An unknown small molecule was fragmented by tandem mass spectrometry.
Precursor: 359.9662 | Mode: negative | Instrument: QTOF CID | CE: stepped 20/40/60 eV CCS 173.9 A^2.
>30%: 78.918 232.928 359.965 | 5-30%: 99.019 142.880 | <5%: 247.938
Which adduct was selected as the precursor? [M-H]-. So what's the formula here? C11H12BrN3O4S. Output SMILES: O=S(=O)(NCCc1nc(=O)o[nH]1)c1cc(C)ccc1Br.
